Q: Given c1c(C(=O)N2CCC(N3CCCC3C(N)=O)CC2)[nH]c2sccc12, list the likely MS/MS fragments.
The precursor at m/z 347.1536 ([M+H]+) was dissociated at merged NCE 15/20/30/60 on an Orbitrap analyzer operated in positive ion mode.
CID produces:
55.0540   7 C4H7+
56.0493   10 C3H6N+
67.0540   6 C5H7+
70.0649   31 C4H8N+
84.0805   43 C5H10N+
94.9948   3
110.0962   30 C7H12N+
115.0864   22 C5H11N2O+
122.0057   10 C6H4NS+
136.0215   16
150.0008   100 C7H4NOS+
196.1444   14 C10H18N3O+
198.1601   78 C10H20N3O+
233.0745   9 C12H13N2OS+
302.1325   10 C16H20N3OS+
347.1535   95 C17H23N4O2S+
